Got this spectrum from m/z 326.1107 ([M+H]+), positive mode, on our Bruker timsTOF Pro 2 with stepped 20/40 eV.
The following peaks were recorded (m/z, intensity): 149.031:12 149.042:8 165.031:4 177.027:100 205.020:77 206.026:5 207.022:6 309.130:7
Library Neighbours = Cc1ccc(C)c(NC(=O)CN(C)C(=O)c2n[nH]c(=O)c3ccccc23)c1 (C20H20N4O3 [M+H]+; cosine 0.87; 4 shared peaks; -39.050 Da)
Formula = C15H14F3N3O2
Smiles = CCc1ccccc1NC(=O)Cn1nc(C(F)(F)F)ccc1=O
